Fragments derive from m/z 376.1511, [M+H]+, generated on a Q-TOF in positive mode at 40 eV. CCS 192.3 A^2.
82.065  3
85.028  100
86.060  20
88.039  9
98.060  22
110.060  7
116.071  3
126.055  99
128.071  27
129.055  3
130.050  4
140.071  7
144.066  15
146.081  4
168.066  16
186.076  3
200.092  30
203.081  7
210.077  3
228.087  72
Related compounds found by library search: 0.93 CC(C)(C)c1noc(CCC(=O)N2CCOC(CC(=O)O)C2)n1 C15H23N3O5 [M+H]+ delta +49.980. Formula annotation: C18H21N3O6. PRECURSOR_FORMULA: C18H22N3O6+. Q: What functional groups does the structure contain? carboxylic acid, amide, methoxy, benzene ring, morpholine. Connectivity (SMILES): c1cc(OC)ccc1-c1noc(CCC(=O)N2CCOC(CC(=O)O)C2)n1.
